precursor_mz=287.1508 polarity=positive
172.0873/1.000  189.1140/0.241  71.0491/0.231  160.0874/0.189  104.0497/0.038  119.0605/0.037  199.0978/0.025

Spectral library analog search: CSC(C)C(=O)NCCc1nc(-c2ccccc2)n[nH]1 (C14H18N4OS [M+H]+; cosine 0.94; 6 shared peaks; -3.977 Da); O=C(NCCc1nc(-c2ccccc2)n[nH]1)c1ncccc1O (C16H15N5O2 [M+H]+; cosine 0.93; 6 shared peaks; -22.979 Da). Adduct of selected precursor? [M+H]+. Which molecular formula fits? C15H18N4O2. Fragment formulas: 189.1140 C10H13N4+; 172.0873 C10H10N3+; 160.0874 C9H10N3+; 71.0491 C4H7O+. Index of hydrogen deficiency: 9. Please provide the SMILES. O=C(NCCc1nc(-c2ccccc2)n[nH]1)C1CCCO1. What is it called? N-[2-(3-phenyl-1H-1,2,4-triazol-5-yl)ethyl]oxolane-2-carboxamide. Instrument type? Bruker timsTOF Pro 2. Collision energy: 40 eV. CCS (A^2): 168.5.
